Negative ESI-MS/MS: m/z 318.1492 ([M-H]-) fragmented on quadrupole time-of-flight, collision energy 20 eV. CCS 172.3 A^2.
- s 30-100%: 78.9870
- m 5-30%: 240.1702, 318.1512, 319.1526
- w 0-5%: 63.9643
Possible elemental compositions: C13H25N3O4S (-0.3 ppm), C13H22F5NO2 (-1.9 ppm), C13H23ClFN5O (-3.3 ppm), C13H22FN3O5 (+6.7 ppm); 31 CHNOPSFCl formulas within 10 ppm. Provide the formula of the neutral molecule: C13H25N3O4S. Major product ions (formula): 240.1702 C12H22N3O2-, 78.9870 CH3O2S-, 63.9643 O2S-. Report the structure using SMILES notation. CN(CC(=O)NC1CCCC1N1CCC(O)C1)S(C)(=O)=O.
